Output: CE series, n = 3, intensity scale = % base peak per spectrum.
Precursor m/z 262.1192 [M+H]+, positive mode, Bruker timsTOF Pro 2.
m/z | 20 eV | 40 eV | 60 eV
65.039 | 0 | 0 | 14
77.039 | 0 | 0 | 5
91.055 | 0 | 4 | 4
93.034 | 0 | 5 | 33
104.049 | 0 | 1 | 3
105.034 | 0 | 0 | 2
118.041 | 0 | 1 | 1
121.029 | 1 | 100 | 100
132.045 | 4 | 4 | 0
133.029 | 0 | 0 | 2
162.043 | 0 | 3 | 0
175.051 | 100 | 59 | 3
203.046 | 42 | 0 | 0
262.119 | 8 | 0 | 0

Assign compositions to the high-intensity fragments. 203.046 C10H7N2O3+; 175.051 C9H7N2O2+; 93.034 C6H5O+; 65.039 C5H5+
What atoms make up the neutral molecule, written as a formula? C13H15N3O3
Structure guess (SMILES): CCCNC(=O)COc1ccccc1-c1nnco1
